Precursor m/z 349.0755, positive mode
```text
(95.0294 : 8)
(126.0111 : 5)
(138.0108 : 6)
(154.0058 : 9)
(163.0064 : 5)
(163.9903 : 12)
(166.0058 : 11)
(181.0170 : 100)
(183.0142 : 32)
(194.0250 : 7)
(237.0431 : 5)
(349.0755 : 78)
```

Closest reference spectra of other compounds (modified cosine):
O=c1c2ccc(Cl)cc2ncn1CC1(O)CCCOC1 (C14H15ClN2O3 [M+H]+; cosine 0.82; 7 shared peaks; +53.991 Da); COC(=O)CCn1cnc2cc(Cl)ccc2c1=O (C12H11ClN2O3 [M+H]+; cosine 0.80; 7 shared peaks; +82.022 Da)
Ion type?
[M+H]+
Neutral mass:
348.0677
Which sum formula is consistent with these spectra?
C17H14ClFN2O3
Candidate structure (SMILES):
O=c1c2ccc(Cl)cc2ncn1CC(O)COc1ccc(F)cc1
Which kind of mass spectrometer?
Bruker timsTOF Pro 2
Which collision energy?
20/40/60 eV combined
CCS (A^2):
175.4
